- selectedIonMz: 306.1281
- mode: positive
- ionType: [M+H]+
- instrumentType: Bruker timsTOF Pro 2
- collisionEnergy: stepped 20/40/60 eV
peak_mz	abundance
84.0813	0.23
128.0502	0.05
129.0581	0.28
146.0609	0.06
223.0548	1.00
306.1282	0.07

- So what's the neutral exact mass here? 305.1198
- Looking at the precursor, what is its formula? C15H20N3O2S+
- Exercise: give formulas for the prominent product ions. 223.0548 C10H11N2O2S+, 129.0581 C9H7N+, 84.0813 C5H10N+
- Label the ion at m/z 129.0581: C9H7N+
- Which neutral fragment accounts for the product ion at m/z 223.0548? C5H9N
- Identify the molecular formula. C15H19N3O2S
- How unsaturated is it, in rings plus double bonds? 8
- What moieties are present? primary amine, sulfonamide, benzene ring, pyridine
- Inferred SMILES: CN(C1(CN)CCC1)S(=O)(=O)c1cccc2cnccc12
- Chemical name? N-[1-(aminomethyl)cyclobutyl]-N-methylisoquinoline-5-sulfonamide
